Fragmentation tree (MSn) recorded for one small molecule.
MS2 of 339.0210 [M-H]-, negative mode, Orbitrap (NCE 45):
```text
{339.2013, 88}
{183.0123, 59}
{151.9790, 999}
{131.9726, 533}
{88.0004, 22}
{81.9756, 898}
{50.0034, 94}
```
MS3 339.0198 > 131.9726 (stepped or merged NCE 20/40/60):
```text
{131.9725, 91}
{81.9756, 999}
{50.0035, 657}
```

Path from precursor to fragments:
C10H10F3N4O2S2- -(C6H10FN3O2S)-> C4F2NS-
- Molecular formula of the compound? C10H11F3N4O2S2
- Best-matching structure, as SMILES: Cc1cnn(C)c1S(=O)(=O)NCc1nc(C(F)(F)F)cs1
